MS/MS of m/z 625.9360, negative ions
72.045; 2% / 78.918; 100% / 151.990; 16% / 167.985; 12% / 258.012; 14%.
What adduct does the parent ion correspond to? [M-H]-
Assigned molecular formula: C24H17BrCl2FN3O5S
Diagnostic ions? 78.918 = bromide
Putative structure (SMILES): CCC(=O)NS(=O)(=O)c1ccc(NC(=O)Cc2ccc(Br)c(Oc3cc(Cl)cc(C#N)c3)c2F)c(Cl)c1
Common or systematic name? Elsulfavirine
Instrument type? Orbitrap ID-X
Which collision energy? NCE 60%
